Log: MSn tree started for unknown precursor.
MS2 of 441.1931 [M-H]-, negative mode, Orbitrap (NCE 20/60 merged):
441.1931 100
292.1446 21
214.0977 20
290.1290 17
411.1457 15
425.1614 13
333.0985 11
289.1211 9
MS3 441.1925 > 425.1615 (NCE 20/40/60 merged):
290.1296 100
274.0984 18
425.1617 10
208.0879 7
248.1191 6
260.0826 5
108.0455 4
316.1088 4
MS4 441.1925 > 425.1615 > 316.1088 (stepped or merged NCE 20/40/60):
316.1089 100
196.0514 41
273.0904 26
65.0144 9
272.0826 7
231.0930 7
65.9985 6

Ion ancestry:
C26H25N4O3- -(CH4)-> C25H21N4O3- -(C6H7NO)-> C19H14N3O2-
Which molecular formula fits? C26H26N4O3
Can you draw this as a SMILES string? COc1cccc(NC(=O)c2cnn3c2NC2=C(C(=O)CC(C)(C)C2)C3c2ccccc2)c1
